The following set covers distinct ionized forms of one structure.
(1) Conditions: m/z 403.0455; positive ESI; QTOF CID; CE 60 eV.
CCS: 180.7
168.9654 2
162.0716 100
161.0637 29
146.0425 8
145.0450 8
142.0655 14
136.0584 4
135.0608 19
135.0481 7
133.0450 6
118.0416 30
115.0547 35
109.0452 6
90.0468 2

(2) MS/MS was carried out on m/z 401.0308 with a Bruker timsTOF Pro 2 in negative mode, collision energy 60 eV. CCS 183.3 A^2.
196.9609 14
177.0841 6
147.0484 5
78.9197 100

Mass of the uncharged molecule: 402.0382 from 403.0455 as [M+H]+, 402.0381 from 401.0308 as [M-H]-.
Formula	C19H16BrFN2O2
Fragments	from the [M+H]+ precursor, 162.0716 C10H9FN+; 161.0637 C10H8FN+; 142.0655 C10H8N+; 118.0416 C8H6O+; 115.0547 C9H7+
Smiles	O=C(NCCc1c[nH]c2ccc(F)cc12)C1COc2ccc(Br)cc21
